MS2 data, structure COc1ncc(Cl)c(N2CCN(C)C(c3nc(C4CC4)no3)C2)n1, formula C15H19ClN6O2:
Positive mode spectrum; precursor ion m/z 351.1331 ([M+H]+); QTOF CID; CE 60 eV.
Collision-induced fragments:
质荷比	相对强度 [%]	归属
82.0662	77	C5H8N+
83.0634	20
98.0850	34	C5H10N2+
128.9858	11	C4H2ClN2O+
143.0024	100	C5H4ClN2O+
145.0170	16	C5H6ClN2O+
159.0327	11
160.0282	33	C5H7ClN3O+
170.0125	49	C6H5ClN3O+
172.0280	67	C6H7ClN3O+
184.0280	72	C7H7ClN3O+
186.0436	22	C7H9ClN3O+
210.0432	12	C9H9ClN3O+
211.0396	20	C8H8ClN4O+
225.0542	10	C9H10ClN4O+
226.0617	16
CCS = 173.4
